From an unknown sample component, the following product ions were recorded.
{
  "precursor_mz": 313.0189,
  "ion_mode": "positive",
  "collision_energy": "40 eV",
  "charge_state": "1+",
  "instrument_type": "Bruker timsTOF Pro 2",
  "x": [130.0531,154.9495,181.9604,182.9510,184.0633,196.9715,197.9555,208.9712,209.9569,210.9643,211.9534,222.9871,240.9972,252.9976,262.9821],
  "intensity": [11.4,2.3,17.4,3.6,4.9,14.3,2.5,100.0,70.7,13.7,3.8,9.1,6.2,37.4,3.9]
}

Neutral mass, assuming [M+H]+: 313.0189 - 1.0073 = 312.0116 Da.
Elemental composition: C12H13BrN2O3, +2.1 ppm, RDBE 7.
Key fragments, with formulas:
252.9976 C10H10BrN2O+, loss of C2H4O2
240.9972 C9H10BrN2O+, loss of C3H4O2
222.9871 C9H8BrN2+, loss of C3H6O3
210.9643 C8H6BrNO+, loss of C4H8NO2
209.9569 C8H5BrNO+, loss of C4H9NO2
208.9712 C8H6BrN2+, loss of C4H8O3
196.9715 C7H6BrN2+, loss of C5H8O3
181.9604 C7H5BrN+, loss of C5H9NO3
130.0531 C8H6N2+, loss of C4H8BrO3
Fragment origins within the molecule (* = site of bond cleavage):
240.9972 *Nc1cc(Br)ccc1C1=NCCO1
210.9643 *CC(=O)Nc1cc(Br)ccc1*
209.9569 *CC(=O)Nc1cc(Br)ccc1*
Formula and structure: C12H13BrN2O3; COCC(=O)Nc1cc(Br)ccc1C1=NCCO1
